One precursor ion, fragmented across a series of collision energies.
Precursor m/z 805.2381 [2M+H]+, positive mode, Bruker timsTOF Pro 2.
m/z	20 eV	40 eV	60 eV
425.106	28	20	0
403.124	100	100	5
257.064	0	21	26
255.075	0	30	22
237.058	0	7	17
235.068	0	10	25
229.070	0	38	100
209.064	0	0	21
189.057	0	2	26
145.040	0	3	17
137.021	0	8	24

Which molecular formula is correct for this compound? C17H13F3N8O. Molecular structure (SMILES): FC(F)(F)C1(c2nc(-c3ccccc3)no2)CCN(c2nccn3nnnc23)C1.
